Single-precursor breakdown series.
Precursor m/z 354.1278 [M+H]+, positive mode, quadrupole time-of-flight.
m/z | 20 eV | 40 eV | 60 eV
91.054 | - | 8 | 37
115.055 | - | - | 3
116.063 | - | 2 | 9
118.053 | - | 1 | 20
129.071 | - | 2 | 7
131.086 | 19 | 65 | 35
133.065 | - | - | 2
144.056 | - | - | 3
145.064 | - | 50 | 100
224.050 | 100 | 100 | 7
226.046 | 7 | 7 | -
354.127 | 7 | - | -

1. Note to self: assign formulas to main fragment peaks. 131.086 C10H11+, 91.054 C7H7+
2. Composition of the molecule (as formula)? C19H19N3O2S
3. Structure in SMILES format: CS(=O)(=O)c1ccc2ncnc(NC3CCCc4ccccc43)c2c1
